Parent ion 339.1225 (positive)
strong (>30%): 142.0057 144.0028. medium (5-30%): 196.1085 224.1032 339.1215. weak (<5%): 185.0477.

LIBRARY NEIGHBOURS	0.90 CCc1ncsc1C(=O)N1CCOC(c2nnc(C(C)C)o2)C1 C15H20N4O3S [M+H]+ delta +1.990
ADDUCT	[M+H]+
FORMULA	C15H19ClN4O3
FRAGMENTS	224.1032 C10H14N3O3+; 196.1085 C9H14N3O2+; 142.0057 C6H5ClNO+
RDBE	8
GROUPS	amide; morpholine; aryl chloride
SMILES	CC(C)c1nnc(C2CN(C(=O)c3cc(Cl)cn3C)CCO2)o1
INSTRUMENT	Bruker timsTOF Pro 2
COLLISION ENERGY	20 eV
CCS	178.3
